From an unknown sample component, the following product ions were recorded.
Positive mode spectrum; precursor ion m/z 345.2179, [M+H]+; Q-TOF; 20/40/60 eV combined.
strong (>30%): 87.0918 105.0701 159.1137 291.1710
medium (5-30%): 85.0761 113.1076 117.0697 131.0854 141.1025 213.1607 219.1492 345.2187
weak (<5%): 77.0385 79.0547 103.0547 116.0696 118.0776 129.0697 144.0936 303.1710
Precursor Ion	C20H29N2O3+
Fragments	291.1710 C16H23N2O3+; 219.1492 C13H19N2O+; 213.1607 C11H21N2O2+; 159.1137 C7H15N2O2+; 113.1076 C6H13N2+; 105.0701 C8H9+; 87.0918 C4H11N2+; 85.0761 C4H9N2+
Formula	C20H28N2O3
Rdbe	8
Groups	amide, benzene ring, piperazine
Smiles	Cc1ccccc1CC(=O)N1CCN(C(=O)C(C)OCC2CC2)CC1
